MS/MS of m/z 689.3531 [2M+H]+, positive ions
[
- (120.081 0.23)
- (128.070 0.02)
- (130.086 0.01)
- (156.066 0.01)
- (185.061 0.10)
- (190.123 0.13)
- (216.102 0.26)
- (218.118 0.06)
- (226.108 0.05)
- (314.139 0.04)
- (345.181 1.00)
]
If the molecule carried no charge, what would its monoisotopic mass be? 344.1736
What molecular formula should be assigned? C19H24N2O4
Peak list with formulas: 345.181 C19H25N2O4+; 216.102 C13H14NO2+; 120.081 C8H10N+
How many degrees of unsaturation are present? 9
Predicted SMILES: CN1C(=O)CCC(C(=O)N2CCCC(C(=O)O)C2)C1c1ccccc1
Which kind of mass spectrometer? Bruker timsTOF Pro 2
Which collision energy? 40 eV
Collision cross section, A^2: 258.4
